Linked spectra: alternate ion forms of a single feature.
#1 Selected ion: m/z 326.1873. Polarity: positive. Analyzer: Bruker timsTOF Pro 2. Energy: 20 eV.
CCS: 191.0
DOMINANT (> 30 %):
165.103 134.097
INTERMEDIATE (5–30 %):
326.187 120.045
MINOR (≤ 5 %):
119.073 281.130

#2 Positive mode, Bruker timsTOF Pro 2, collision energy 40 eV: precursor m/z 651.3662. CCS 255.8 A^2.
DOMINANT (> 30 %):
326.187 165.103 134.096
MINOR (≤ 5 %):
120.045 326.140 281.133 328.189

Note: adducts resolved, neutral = 325.1800 from 326.1873 as [M+H]+; 325.1795 from 651.3662 as [2M+H]+.
Provide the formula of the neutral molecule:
C19H23N3O2
What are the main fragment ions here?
from the [2M+H]+ precursor, 326.187 C19H24N3O2+; 165.103 C9H13N2O+; 134.096 C9H12N+; 120.045 C7H6NO+
Best-matching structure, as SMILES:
CCc1ccccc1NCC(=O)Nc1ccc(C(=O)N(C)C)cc1
